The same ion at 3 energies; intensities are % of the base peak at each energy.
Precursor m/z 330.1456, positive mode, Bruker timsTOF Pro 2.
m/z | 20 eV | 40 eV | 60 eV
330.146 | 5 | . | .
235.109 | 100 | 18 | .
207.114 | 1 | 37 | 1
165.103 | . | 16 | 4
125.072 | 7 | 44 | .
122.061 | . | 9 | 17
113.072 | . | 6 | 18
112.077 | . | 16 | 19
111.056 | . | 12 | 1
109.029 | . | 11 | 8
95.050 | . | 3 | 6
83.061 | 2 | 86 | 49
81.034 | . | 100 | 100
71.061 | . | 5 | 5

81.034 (C5H5O+) becomes the base peak at high energy, while 235.109 (C12H15N2O3+) holds that role at low energy.
1. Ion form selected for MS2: [M+H]+
2. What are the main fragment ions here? 235.109 C12H15N2O3+; 207.114 C11H15N2O2+; 165.103 C9H13N2O+; 125.072 C6H9N2O+; 122.061 C7H8NO+; 113.072 C5H9N2O+; 112.077 C6H10NO+; 111.056 C5H7N2O+
3. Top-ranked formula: C17H19N3O4
4. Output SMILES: CC(=O)N1CCN(C(=O)c2ccc(Cn3ccccc3=O)o2)CC1
